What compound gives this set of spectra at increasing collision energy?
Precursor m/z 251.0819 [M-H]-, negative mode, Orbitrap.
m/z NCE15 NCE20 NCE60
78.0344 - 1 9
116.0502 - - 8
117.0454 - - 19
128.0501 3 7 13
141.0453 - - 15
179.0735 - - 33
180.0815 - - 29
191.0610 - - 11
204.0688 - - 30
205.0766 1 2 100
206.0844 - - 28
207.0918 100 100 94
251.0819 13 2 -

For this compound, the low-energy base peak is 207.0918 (C14H11N2-) and the high-energy base peak is 205.0766 (C14H9N2-).
FRAGMENTS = 207.0918 C14H11N2-, 206.0844 C14H10N2-, 205.0766 C14H9N2-, 128.0501 C9H6N-
FORMULA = C15H12N2O2
SMILES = O=C(O)c1cc2ccccc2n1Cc1ccncc1
